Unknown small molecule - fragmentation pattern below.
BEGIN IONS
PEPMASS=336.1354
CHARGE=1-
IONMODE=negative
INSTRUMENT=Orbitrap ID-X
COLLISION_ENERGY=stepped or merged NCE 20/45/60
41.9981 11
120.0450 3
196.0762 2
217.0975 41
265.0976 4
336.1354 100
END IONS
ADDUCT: [M-H]-
FORMULA: C19H19N3O3
SMILES: O=C1CCN(C(=O)c2ccc(C(=O)Nc3ccccc3)cc2)CCN1
